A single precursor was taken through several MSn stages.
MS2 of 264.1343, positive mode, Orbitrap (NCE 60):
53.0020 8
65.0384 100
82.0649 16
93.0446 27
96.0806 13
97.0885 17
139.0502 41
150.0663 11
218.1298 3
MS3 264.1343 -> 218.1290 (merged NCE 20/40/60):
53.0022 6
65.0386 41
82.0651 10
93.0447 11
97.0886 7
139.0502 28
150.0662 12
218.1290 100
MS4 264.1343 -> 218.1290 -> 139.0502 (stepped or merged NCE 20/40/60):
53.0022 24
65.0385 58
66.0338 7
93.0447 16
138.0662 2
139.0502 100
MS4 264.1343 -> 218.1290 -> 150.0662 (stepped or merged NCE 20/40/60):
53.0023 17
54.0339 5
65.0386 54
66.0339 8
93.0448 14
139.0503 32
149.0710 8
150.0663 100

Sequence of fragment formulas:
C13H18N3O3+ -(CH2O2)-> C12H16N3O+ -(C5H8)-> C7H8N3O+
Q: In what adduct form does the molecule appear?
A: [M+H]+
Q: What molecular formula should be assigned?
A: C13H17N3O3
Q: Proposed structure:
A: c1(C)ccc(C(=O)N2CCCC(C)(C(=O)O)C2)nn1
